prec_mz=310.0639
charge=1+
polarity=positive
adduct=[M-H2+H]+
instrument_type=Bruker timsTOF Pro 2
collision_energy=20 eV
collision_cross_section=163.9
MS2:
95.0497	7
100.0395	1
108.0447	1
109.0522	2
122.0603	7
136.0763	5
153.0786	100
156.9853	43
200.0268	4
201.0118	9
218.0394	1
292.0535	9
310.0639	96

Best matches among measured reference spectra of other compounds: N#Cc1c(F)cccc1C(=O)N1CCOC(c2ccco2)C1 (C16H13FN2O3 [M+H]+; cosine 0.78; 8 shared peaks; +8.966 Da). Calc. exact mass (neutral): 311.0724. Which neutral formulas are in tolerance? C15H15ClFNO3 (-0.6 ppm), C9H16ClFN5O2P (+2.8 ppm), C9H18N3O5PS (+5.8 ppm), C11H8F3N7O (-6.3 ppm); 61 CHNOPSFCl formulas within 10 ppm. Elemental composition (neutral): C15H15ClFNO3. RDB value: 8. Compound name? 2-chloro-5-fluoro-N-(2-hydroxyethyl)-N-[(5-methylfuran-2-yl)methyl]benzamide. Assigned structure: Cc1ccc(CN(CCO)C(=O)c2cc(F)ccc2Cl)o1.
